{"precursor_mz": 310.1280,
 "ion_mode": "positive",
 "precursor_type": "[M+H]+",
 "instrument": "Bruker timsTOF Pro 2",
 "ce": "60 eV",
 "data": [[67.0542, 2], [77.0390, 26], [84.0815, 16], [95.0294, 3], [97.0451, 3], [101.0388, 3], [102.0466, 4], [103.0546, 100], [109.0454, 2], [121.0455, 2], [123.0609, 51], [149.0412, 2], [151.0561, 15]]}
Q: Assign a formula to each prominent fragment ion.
151.0561 C9H8FO+, 123.0609 C8H8F+, 103.0546 C8H7+, 102.0466 C8H6+, 84.0815 C5H10N+, 77.0390 C6H5+
Molecular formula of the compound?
C16H20FNO2S
DBE:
7
Can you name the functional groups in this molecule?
amide; thioether; benzene ring; aryl fluoride
SMILES:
C(NC(=O)C1COc2cc(F)ccc2C1)C1(SC)CCC1
